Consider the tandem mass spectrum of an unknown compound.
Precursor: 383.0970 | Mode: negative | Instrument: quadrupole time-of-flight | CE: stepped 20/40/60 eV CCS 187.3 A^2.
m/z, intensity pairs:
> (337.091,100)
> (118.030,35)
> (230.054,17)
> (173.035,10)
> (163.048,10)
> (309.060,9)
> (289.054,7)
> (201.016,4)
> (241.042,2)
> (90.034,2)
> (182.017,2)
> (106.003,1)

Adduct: [M+HCOO]-
Formula: C15H13F3N4O2
Smiles: CCn1cc(C(=O)NCc2nc3ccccc3o2)c(C(F)(F)F)n1
